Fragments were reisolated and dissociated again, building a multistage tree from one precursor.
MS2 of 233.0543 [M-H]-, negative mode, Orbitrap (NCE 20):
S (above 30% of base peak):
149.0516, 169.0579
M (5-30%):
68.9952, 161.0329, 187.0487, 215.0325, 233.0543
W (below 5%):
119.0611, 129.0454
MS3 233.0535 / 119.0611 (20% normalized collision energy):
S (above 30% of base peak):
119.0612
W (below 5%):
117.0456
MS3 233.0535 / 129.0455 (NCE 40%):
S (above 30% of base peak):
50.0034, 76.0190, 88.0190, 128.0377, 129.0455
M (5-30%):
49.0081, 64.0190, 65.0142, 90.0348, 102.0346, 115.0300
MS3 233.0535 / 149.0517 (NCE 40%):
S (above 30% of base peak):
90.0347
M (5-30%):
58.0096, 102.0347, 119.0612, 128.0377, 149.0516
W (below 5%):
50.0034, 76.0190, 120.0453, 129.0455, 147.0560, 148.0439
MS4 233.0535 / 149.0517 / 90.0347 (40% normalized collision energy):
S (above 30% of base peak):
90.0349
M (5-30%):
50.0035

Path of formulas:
C9H8F3N2O2-, minus C2HF3O2 gives C7H7N2-
C9H8F3N2O2-, minus CH3F3O2 gives C8H5N2-
C9H8F3N2O2-, minus CH2F2O2 gives C8H6FN2-, minus C2H2FN gives C6H4N-
Question: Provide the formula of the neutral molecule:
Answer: C9H9F3N2O2
Question: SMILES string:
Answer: O=C(O)Cn1nc(C(F)(F)F)c2c1CCC2
